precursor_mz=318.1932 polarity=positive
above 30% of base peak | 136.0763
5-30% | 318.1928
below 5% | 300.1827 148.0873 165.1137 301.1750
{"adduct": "[M+H]+", "neutral_mass": "317.1852", "formula": "C16H23N5O2", "rdbe": "8", "smiles": "C(C)c1c(C(=O)NCC2CC(c3nnc[nH]3)CC2O)ccn1C", "instrument": "Bruker timsTOF Pro 2", "collision_energy": "20 eV", "ccs": "180.2"}
